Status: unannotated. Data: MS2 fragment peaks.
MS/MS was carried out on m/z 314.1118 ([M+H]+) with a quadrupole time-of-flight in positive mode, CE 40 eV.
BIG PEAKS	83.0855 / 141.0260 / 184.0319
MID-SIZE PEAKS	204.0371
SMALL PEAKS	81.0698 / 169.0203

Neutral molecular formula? C14H14F3N3O2. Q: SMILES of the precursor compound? CC(c1nc(-c2ccc(C(F)(F)F)[nH]c2=O)no1)C1CCC1. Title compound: 3-[5-(1-cyclobutylethyl)-1,2,4-oxadiazol-3-yl]-6-(trifluoromethyl)-1,2-dihydropyridin-2-one.
